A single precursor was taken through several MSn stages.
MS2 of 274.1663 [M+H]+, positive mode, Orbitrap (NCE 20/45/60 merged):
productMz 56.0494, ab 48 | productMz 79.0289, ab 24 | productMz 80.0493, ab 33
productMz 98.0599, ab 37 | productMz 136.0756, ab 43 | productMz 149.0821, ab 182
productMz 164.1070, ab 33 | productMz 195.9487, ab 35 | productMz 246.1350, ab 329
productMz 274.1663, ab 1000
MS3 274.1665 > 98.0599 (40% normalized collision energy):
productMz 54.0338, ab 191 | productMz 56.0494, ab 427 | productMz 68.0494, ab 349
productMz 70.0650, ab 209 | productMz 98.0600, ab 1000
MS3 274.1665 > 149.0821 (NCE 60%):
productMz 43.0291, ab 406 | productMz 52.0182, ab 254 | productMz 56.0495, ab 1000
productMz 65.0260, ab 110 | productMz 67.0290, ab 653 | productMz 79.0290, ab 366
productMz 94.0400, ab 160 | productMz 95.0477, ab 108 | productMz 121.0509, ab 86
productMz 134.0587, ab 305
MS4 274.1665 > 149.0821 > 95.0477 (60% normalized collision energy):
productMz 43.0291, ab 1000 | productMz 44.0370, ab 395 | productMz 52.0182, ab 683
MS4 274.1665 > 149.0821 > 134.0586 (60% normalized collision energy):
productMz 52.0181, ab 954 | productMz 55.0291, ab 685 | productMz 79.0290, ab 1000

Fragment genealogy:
C14H20N5O+ -(C9H12N4)-> C5H8NO+
C14H20N5O+ -(C7H11NO)-> C7H9N4+ -(CH3)-> C6H6N4+
Formula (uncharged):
C14H19N5O
Predicted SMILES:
CCc1nnc2ccc(N3CCOC4(CCC4)C3)nn12
